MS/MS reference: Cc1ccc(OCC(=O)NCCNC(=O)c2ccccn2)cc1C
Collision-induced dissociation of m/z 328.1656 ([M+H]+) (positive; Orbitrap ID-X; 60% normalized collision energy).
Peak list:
{160.087, 86} "C9H10N3+" | {149.071, 999} "C8H9N2O+" | {148.087, 112} "C8H10N3+" | {135.080, 627} "C9H11O+" | {133.076, 60} "C8H9N2+" | {124.039, 588} | {107.085, 90} "C8H11+" | {105.069, 118} "C8H9+" | {105.044, 556} "C6H5N2+" | {96.044, 625} | {85.052, 700} "C4H7NO+" | {84.068, 84} "C4H8N2+" | {79.054, 55} "C6H7+" | {56.049, 124} "C3H6N+" | {45.033, 68} "C2H5O+" | {44.049, 145} "C2H6N+"
